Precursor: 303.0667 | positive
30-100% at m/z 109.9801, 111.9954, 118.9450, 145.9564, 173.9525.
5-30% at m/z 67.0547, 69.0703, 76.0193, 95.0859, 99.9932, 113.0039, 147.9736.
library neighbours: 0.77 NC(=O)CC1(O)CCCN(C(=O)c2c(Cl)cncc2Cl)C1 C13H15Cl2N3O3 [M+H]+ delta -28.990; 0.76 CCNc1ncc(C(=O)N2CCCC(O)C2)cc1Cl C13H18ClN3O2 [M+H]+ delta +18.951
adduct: [M+H]+
formula: C13H16Cl2N2O2
fragments: 173.9525 C6H2Cl2NO+; 147.9736 C5H4Cl2N+; 145.9564 C5H2Cl2N+; 111.9954 C5H3ClN+; 109.9801 C5HClN+; 95.0859 C7H11+; 76.0193 C5H2N+; 67.0547 C5H7+
smiles: CC1(C)CC(NC(=O)c2c(Cl)cncc2Cl)CCO1
instrument: Bruker timsTOF Pro 2
collision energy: 60 eV
ccs: 161.5
